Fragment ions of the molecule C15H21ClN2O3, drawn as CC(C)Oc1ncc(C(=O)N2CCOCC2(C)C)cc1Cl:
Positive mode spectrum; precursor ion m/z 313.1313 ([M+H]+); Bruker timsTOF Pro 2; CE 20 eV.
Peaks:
199.0274 100 C8H8ClN2O2+
313.1318 49 C15H22ClN2O3+
155.9851 43 C6H3ClNO2+
241.0738 42 C11H14ClN2O2+
198.0320 32 C9H9ClNO2+
Ion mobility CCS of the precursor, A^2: 177.3
